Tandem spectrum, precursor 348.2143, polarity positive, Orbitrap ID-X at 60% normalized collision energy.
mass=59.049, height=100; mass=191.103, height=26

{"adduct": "[M+H]+", "neutral_mass": "347.2070", "candidate_formulas": "C16H25N7O2 (+0.1 ppm), C16H33N3OS2 (+1.5 ppm), C13H29ClF3N5 (+1.9 ppm), C15H29F4NO3 (-3.8 ppm), C15H29N3O6 (+4.0 ppm); 12 CHNOPSFCl formulas within 5 ppm", "formula": "C16H25N7O2", "groups": "methoxy; tertiary amine; piperazine; morpholine; pyrazole", "smiles": "n1nc(-c2ccnn2C)n(CCOC)c1N1CCN2CCOCC2C1"}
